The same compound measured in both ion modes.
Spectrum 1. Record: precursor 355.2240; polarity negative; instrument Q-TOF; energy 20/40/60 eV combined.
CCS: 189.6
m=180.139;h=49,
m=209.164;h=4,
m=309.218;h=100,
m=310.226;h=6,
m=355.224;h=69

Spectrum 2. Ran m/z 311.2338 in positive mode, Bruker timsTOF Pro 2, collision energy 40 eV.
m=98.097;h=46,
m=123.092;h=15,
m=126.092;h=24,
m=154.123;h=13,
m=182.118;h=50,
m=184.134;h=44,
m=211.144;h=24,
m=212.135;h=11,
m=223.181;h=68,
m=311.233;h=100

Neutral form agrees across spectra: 310.2258 from 355.2240 as [M+HCOO]-; 310.2265 from 311.2338 as [M+H]+.
FORMULA	C17H30N2O3
FRAGMENTS	from the [M+HCOO]- precursor, 310.226 C17H30N2O3-, 309.218 C17H29N2O3-, 209.164 C12H21N2O-, 180.139 C11H18NO-
SMILES	O=C(NC1CCCCC1)C1CCCN(CC2(CO)COC2)C1
